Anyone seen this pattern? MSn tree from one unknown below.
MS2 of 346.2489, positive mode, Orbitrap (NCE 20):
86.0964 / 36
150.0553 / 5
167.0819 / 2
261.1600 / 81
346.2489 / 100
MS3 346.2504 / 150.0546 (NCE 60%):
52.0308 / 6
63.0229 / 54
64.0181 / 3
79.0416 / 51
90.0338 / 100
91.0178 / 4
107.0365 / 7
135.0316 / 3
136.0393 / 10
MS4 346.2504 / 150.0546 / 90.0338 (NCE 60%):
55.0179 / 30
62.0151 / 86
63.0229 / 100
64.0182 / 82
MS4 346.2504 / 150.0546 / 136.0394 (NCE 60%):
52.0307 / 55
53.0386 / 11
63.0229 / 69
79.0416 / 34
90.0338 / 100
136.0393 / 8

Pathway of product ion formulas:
C20H32N3O2+, minus C12H24N2 gives C8H8NO2+, minus C2H4O2 gives C6H4N+
C20H32N3O2+, minus C12H24N2 gives C8H8NO2+, minus CH2 gives C7H6NO2+
Ion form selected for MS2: [M+H]+
Based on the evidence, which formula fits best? C20H31N3O2
Canonical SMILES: COc1ccc(CC(=O)NCC2(N3CCCCC3)CCCCC2)nc1
